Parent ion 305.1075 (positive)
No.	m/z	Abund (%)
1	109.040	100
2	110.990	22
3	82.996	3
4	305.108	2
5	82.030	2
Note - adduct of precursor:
[M+H]+
Which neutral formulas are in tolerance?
C11H17FN4O3S (-1.0 ppm), C14H22ClO3P (+2.4 ppm), C14H16N4O2S (+2.7 ppm), C10H21FO7S (+3.4 ppm), C11H15ClF2N6 (-4.1 ppm); 51 CHNOPSFCl formulas within 10 ppm
What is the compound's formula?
C14H16N4O2S
Tentative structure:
s1ccc(C(=O)N2CCN(C(=O)c3cnn(C)c3)CC2)c1
Which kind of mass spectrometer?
Bruker timsTOF Pro 2
Which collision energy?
stepped 20/40/60 eV
Collision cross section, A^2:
171.9
